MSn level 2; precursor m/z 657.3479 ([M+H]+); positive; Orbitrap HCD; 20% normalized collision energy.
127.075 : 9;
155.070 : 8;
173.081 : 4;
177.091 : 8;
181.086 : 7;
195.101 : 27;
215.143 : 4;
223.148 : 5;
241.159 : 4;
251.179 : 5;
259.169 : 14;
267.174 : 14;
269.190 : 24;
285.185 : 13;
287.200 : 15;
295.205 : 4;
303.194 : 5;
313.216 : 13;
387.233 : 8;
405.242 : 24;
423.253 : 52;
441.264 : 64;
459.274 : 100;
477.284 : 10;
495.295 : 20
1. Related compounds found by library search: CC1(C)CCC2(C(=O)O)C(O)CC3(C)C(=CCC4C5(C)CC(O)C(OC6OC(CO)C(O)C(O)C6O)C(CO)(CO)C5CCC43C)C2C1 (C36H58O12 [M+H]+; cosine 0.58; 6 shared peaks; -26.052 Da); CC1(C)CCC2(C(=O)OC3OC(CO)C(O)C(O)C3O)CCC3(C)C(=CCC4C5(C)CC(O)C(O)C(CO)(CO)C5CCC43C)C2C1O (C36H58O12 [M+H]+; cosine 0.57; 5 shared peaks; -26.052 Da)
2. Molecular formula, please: C33H52O13
3. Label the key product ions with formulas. 459.274 C27H39O6+; 441.264 C27H37O5+; 423.253 C27H35O4+
4. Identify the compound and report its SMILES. CC(O)(C(=O)C1CC1(CO)COC1OC(CO)C(O)C(O)C1O)C1C(O)CC2C3CC=C4CC(O)CC(O)C4(C)C3C(O)CC21C
